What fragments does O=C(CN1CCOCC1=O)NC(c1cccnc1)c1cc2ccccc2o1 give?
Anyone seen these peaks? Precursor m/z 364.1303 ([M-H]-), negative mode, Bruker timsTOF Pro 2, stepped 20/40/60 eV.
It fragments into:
Big peaks at m/z 100.0409 [C4H6NO2-] 223.0875 [C14H11N2O-] 263.0824 [C16H11N2O2-] 364.1300 [C20H18N3O4-].
Mid-size peaks at m/z 117.0342 [C8H5O-] 119.0495 [C8H7O-] 250.0746 [C15H10N2O2-].
Small peaks at m/z 159.0430 159.0462 [C10H7O2-].
